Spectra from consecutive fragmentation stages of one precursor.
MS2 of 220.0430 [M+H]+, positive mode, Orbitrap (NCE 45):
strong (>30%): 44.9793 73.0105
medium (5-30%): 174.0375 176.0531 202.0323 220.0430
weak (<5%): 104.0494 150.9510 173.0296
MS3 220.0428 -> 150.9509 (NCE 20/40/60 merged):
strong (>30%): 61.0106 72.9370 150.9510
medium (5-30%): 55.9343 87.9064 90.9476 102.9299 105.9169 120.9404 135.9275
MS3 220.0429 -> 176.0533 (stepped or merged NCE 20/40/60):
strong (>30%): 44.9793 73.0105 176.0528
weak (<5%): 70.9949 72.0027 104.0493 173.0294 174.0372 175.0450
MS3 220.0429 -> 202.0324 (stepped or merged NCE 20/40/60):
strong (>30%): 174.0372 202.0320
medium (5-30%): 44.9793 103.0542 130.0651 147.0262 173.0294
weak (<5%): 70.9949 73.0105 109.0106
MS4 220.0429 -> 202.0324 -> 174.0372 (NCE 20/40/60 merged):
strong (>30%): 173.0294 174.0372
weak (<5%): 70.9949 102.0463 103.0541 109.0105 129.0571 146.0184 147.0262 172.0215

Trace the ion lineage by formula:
C11H10NO2S+ -(CO2)-> C10H10NS+
C11H10NO2S+ -(H2O)-> C11H8NOS+ -(CO)-> C10H8NS+
Q: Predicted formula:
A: C11H9NO2S
Q: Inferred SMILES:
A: Cc1cnc(-c2cccc(C(=O)O)c2)s1
